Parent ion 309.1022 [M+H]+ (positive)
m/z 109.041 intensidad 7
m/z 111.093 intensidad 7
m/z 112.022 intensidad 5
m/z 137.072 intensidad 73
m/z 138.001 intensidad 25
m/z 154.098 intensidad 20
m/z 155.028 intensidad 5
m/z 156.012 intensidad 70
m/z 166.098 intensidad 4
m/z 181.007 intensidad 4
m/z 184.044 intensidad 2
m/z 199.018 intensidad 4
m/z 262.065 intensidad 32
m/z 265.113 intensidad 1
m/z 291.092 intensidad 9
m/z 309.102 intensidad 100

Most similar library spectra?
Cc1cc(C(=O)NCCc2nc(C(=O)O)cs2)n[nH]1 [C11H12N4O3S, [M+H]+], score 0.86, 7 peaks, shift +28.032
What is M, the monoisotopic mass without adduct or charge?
308.0943
Which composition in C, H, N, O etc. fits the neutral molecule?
C13H16N4O3S
Give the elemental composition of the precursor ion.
C13H17N4O3S+
2D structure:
CCn1nc(C)cc1C(=O)NCCc1nc(C(=O)O)cs1
Instrument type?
Bruker timsTOF Pro 2
CE:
20 eV
Collision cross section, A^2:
169.3
